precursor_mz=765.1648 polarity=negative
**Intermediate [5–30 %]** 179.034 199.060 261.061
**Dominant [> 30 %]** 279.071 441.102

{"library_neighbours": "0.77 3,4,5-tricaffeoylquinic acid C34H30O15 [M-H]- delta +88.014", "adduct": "[M-H]-", "formula": "C37H34O18", "fragments": "441.102 C19H21O12-, 199.060 C9H11O5-, 179.034 C9H7O4-", "diagnostic_ions": "179.034 = caffeate", "class": "Hexacarboxylic acids and derivatives", "smiles": "CC(C)C(=O)OC(C(=O)O)C(OC(=O)C=Cc1ccc(O)c(O)c1)C(OC(=O)C=Cc1ccc(O)c(O)c1)C(OC(=O)C=Cc1ccc(O)c(O)c1)C(=O)O", "instrument": "Orbitrap ID-X", "collision_energy": "20% (normalized)"}
